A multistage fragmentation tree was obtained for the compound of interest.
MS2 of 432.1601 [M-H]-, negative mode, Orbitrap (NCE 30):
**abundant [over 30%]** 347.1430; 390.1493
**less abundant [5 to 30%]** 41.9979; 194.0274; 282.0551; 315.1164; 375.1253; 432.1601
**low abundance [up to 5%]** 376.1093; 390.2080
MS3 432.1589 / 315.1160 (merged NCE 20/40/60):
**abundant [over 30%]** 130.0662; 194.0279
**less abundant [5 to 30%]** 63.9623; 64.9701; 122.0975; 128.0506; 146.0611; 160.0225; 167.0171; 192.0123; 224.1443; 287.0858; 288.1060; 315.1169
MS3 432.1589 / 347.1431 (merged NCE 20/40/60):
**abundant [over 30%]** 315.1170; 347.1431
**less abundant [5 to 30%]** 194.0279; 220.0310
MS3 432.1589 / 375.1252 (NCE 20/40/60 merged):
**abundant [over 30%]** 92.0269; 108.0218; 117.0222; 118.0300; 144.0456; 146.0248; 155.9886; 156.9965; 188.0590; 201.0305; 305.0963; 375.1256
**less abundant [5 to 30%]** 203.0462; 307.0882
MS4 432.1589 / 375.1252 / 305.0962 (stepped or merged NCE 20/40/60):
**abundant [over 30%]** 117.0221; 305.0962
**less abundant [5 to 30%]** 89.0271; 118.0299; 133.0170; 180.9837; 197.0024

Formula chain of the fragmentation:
C21H26N3O5S-, minus C4H7NO3 gives C17H19N2O2S-
C21H26N3O5S-, minus C3H3NO2 gives C18H23N2O3S-
Question: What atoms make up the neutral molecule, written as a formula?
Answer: C21H27N3O5S
Question: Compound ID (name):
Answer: N-[4-(3-{[2-(CYCLOHEX-1-EN-1-YL)ETHYL]SULFAMOYL}-4-METHOXYPHENYL)-3-METHYL-1,2-OXAZOL-5-YL]ACETAMIDE
Question: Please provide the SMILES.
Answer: O(C)c1ccc(-c2c(C)noc2NC(C)=O)cc1S(=O)(=O)NCCC1=CCCCC1
